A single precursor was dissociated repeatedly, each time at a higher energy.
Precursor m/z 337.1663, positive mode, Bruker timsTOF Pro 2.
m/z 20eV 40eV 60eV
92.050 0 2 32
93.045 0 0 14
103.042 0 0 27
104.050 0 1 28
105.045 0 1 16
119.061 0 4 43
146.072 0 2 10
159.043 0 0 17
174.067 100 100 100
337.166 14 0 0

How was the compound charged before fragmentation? [M+H]+. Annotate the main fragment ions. 174.067 C9H8N3O+; 159.043 C10H7O2+; 146.072 C8H8N3+; 104.050 C7H6N+; 103.042 C7H5N+; 93.045 C5H5N2+. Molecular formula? C19H20N4O2. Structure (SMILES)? Cn1ncc(C(=O)N2CCC(Oc3ccccc3)C2)c1-n1cccc1.
